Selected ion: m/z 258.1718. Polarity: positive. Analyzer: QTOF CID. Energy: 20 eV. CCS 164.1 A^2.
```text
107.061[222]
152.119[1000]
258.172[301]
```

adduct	[M+H]+
neutral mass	257.1640
formula	C14H19N5
precursor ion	C14H20N5+
groups	pyridine; pyrimidine
smiles	CCc1cc(N(C)Cc2ccc(N)nc2)nc(C)n1
name	N-[(6-aminopyridin-3-yl)methyl]-6-ethyl-N,2-dimethylpyrimidin-4-amine
